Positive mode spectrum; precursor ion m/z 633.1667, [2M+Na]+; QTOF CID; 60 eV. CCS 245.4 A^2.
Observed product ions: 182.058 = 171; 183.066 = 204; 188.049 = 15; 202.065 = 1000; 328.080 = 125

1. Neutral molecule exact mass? 305.0886
2. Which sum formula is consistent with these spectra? C16H16FNO2S
3. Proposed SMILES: Cc1ccc(F)c(C(=O)NCCS(=O)c2ccccc2)c1
